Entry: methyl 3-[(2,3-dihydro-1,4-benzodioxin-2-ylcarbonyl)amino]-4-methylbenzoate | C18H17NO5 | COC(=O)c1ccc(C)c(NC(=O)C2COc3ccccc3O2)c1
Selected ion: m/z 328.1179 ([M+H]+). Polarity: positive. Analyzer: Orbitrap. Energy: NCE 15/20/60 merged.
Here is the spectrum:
strong (>30%): 296.0918 [C17H14NO4+]
medium (5-30%): 107.0486 [C7H7O+] 135.0436 [C8H7O2+] 160.0752 [C10H10NO+] 181.0882 188.0703 [C11H10NO2+]
weak (<5%): 43.0176 [C2H3O+] 55.0175 [C3H3O+] 79.0411 79.0537 [C6H7+] 91.0536 [C7H7+] 117.0567 [C8H7N+] 132.0802 [C9H10N+] 142.0648 [C10H8N+] 166.0857 [C9H12NO2+]
